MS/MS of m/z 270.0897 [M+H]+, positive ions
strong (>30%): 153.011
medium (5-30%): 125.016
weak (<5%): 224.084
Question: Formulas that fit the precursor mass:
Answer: C9H17FNO5P (-1.5 ppm), C13H16ClNO3 (+2.1 ppm), C19H11NO (-6.1 ppm), C14H11N3O3 (+8.9 ppm), C6H10F3N7O2 (-8.9 ppm); 25 CHNOPSFCl formulas within 10 ppm
Question: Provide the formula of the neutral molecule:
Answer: C13H16ClNO3
Question: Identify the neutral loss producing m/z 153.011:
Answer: C5H11NO2
Question: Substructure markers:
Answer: 125.016 = chlorobenzyl
Question: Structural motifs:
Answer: carboxylic acid; amide; benzene ring; aryl chloride
Question: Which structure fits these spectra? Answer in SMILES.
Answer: C(C)(C)C(NC(=O)c1cccc(Cl)c1C)C(=O)O
Question: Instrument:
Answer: Bruker timsTOF Pro 2
Question: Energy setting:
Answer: 20 eV
Question: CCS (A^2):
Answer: 228.1
